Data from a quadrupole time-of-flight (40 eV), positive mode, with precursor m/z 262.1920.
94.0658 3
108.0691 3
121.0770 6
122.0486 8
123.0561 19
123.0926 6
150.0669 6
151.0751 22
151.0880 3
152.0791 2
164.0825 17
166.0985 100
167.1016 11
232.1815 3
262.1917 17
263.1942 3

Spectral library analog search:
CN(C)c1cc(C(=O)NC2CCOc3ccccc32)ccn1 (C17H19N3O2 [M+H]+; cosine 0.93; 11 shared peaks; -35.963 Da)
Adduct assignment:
[M+H]+
Formula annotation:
C15H23N3O
What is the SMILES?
C1CC(C)CCC1NC(=O)c1ccnc(N(C)C)c1
